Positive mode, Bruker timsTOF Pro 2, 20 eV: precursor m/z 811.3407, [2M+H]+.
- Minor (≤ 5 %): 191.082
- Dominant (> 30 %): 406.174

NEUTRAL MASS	405.1664
FORMULA	C21H22F3N3O2
RDBE	11
SMILES	O=C(c1cc(C(=O)N(Cc2ccc(C(F)(F)F)cc2)C2CC2)c[nH]1)N1CCCC1
